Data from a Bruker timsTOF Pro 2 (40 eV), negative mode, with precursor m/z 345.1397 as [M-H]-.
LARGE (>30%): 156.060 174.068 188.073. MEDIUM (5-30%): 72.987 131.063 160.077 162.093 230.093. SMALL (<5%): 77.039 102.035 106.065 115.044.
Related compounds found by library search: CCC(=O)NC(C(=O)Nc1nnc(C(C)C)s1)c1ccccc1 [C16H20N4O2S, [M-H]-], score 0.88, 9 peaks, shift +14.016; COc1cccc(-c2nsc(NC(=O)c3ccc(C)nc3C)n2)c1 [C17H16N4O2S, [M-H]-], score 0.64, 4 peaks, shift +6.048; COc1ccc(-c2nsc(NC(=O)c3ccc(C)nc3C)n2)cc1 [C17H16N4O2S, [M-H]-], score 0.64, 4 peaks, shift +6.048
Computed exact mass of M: 346.1463
Candidate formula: C17H22N4O2S
Key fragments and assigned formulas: 188.073 C11H10NO2-; 162.093 C10H12NO-; 160.077 C10H10NO-; 156.060 C6H10N3S-; 131.063 C8H7N2-
Which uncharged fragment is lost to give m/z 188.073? C6H11N3S
Proposed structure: CCC(=O)NC(C(=O)Nc1nnc(CC(C)C)s1)c1ccccc1
